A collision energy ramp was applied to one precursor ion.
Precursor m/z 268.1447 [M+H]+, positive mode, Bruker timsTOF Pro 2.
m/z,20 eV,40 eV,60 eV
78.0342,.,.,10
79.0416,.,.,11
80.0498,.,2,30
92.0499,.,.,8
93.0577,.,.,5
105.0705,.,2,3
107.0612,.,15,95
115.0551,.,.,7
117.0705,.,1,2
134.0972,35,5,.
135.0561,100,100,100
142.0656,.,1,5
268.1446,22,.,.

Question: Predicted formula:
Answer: C16H17N3O
Question: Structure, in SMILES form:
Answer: c1(NC(=O)N2CCc3ccccc3C2)cnccc1C
